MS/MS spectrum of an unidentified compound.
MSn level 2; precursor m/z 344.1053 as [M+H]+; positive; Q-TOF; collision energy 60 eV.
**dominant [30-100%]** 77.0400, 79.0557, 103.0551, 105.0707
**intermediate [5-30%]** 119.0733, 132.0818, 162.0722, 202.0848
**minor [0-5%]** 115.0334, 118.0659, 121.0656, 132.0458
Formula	C15H16F3N3OS
Smiles	CCc1nnsc1C(=O)N(CC(F)(F)F)c1cccc(C)c1C
